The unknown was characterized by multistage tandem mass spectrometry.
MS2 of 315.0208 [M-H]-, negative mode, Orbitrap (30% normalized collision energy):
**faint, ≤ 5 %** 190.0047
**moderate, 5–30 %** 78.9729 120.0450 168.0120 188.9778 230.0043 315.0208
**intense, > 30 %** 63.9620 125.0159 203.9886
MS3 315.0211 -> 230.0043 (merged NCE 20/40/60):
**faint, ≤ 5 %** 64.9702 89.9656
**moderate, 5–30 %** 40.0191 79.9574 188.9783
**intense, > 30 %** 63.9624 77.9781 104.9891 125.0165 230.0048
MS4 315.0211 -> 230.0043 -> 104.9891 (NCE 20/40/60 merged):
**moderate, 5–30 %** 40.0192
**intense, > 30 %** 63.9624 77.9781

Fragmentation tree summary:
C12H12ClN2O4S- -(C3H3NO2)-> C9H9ClNO2S- -(C7H6Cl)-> C2H3NO2S-
So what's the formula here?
C12H13ClN2O4S
SMILES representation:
CN1C(=O)CC(NS(=O)(=O)Cc2ccccc2Cl)C1=O
